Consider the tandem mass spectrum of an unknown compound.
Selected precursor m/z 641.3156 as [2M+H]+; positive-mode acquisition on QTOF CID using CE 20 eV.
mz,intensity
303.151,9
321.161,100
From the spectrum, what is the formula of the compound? C17H21FN2O3
Assigned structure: CC1(O)CCN(C(=O)c2cc(N3CCCC3=O)ccc2F)CC1
